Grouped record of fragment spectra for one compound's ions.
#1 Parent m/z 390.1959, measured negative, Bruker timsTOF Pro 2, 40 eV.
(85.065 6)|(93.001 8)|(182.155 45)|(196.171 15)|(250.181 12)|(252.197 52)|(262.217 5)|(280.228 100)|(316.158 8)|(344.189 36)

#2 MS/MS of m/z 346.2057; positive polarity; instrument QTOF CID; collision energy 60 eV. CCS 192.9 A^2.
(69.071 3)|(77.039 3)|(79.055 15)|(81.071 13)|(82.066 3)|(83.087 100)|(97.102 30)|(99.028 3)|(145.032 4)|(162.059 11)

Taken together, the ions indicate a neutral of 345.1977 from 390.1959 as [M+HCOO]-, 345.1984 from 346.2057 as [M+H]+.
Q: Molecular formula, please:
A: C17H31NO4S
Q: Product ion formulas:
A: from the [M+H]+ precursor, 162.059 C6H12NO2S+; 97.102 C7H13+; 83.087 C6H11+; 81.071 C6H9+; 79.055 C6H7+
Q: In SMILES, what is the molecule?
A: CCCCC1CCC(C(=O)NCC2(O)CCS(=O)(=O)CC2)CC1
Q: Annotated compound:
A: 4-butyl-N-[(4-hydroxy-1,1-dioxo-1lambda6-thian-4-yl)methyl]cyclohexane-1-carboxamide
